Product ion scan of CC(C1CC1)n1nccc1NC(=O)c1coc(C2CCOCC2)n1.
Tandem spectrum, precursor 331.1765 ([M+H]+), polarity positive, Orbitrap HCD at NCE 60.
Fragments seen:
Mass	I(rel) [%]
94.065	100
69.070	85
150.055	74
198.076	70
245.103	67
67.054	53
152.071	51
106.065	41
96.081	41
122.060	38
124.076	38
134.060	32
